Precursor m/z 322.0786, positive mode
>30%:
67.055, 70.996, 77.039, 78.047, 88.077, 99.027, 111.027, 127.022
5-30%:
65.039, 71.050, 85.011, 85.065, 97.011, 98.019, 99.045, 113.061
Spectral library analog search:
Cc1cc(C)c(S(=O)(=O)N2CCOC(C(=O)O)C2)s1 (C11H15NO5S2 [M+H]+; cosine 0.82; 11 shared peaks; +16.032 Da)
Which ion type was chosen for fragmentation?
[M+H]+
Formula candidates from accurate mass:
C7H14F3N5O4S (-1.7 ppm), C13H21ClNO2PS (-1.8 ppm), C12H19NO5S2 (+2.7 ppm), C21H8FN3 (+3.4 ppm); 73 CHNOPSFCl formulas within 10 ppm
Give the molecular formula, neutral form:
C12H19NO5S2
Annotated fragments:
111.027 C6H7S+; 99.027 C5H7S+; 88.077 C4H10NO+; 85.065 C5H9O+; 67.055 C5H7+
Deduced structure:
COCC(C)(CC(=O)O)NS(=O)(=O)c1sc(C)cc1C
Which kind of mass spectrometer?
Bruker timsTOF Pro 2
Which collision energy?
60 eV
Collision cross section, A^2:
165.0
